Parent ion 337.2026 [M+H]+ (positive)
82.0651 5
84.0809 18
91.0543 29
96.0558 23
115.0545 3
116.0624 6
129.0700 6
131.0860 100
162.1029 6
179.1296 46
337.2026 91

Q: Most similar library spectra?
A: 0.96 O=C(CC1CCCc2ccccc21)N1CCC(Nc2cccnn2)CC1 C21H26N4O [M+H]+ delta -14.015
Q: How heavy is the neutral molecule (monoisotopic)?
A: 336.1950
Q: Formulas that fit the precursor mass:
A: C12H26ClFN8 (+0.1 ppm), C20H24N4O (+0.9 ppm), C20H32S2 (+2.3 ppm), C14H26F2N4O3 (-5.9 ppm); 27 CHNOPSFCl formulas within 10 ppm
Q: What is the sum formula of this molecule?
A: C20H24N4O
Q: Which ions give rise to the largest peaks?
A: 179.1296 C9H15N4+; 162.1029 C9H12N3+; 131.0860 C10H11+; 129.0700 C10H9+; 116.0624 C9H8+; 96.0558 C4H6N3+; 91.0543 C7H7+; 84.0809 C5H10N+
Q: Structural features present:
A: amide; benzene ring; piperidine
Q: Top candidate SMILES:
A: O=C(C1CCCc2ccccc21)N1CCC(Nc2cccnn2)CC1
Q: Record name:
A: N-[1-(1,2,3,4-tetrahydronaphthalene-1-carbonyl)piperidin-4-yl]pyridazin-3-amine
Q: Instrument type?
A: Bruker timsTOF Pro 2
Q: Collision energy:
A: 20/40/60 eV combined
Q: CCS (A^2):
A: 174.2
